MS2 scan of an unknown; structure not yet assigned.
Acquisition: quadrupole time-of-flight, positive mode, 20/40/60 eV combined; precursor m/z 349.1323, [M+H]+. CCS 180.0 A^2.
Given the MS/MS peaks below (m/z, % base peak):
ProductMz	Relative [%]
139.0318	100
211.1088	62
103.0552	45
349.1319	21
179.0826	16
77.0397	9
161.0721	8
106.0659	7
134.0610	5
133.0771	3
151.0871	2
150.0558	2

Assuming [M+H]+, what neutral mass results? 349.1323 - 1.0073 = 348.1250 Da.
90 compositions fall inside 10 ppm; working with C18H21ClN2O3 (+2.7 ppm; RDBE 9).
Sub-formulas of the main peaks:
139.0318 C8H8Cl+, loss of C10H14N2O3
134.0610 C8H8NO+, loss of C10H14ClNO2
106.0659 C7H8N+, loss of C11H14ClNO3
103.0552 C8H7+, loss of C10H15ClN2O3
77.0397 C6H5+, loss of C12H17ClN2O3; phenyl
Pretty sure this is methyl 5-{1-[1-(4-chlorophenyl)ethyl]piperidin-4-yl}-1,3-oxazole-4-carboxylate, C18H21ClN2O3, SMILES C1CN(C(C)c2ccc(Cl)cc2)CCC1c1ocnc1C(=O)OC.
